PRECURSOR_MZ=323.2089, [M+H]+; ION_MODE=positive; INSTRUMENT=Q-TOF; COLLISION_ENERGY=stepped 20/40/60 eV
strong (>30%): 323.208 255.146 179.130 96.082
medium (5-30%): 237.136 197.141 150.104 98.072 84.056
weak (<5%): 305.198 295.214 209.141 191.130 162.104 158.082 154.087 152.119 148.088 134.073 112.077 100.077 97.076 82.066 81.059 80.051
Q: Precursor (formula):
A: C16H27N4O3+
Q: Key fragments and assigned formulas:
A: 255.146 C11H19N4O3+; 237.136 C11H17N4O2+; 197.141 C9H17N4O+; 179.130 C9H15N4+; 150.104 C8H12N3+; 98.072 C4H8N3+; 96.082 C6H10N+; 84.056 C3H6N3+
Q: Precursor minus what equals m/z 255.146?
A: C5H8
Q: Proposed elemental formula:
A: C16H26N4O3
Q: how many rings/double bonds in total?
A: 6
Q: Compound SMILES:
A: Cn1cnnc1CC1(O)CCCN(C(=O)COC2CCCC2)C1
